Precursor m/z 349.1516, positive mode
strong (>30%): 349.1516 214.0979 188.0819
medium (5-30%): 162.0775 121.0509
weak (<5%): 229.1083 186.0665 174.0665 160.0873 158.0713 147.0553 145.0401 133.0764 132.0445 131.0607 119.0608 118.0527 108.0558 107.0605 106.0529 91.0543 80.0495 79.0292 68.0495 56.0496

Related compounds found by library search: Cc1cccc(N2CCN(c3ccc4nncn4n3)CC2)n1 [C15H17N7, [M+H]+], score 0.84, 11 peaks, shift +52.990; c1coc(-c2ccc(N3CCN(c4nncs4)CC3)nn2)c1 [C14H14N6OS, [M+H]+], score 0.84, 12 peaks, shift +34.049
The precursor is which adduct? [M+H]+
What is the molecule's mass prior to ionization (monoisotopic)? 348.1447
Formula: C17H16N8O
Formula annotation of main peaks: 214.0979 C12H12N3O+, 188.0819 C10H10N3O+, 162.0775 C7H8N5+
Anyone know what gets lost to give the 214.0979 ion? C5H5N5
Give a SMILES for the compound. c1coc(-c2ccc(N3CCN(c4ccc5nncn5n4)CC3)nn2)c1
Instrument: Orbitrap ID-X
Collision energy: NCE 20/45/60 merged
